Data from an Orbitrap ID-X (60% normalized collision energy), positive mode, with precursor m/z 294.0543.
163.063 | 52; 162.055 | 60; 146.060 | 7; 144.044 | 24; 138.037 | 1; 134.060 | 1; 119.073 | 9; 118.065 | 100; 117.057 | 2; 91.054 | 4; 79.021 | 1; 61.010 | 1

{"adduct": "[M+H]+", "formula": "C12H11N3O4S", "precursor_ion": "C12H12N3O4S+", "diagnostic_ions": "91.054 = benzyl/tropylium", "smiles": "[nH]1cncc1S(=O)(=O)N1CCc2cc(C(=O)O)ccc21", "name": "1-(1H-imidazole-4-sulfonyl)-2,3-dihydro-1H-indole-5-carboxylic acid"}
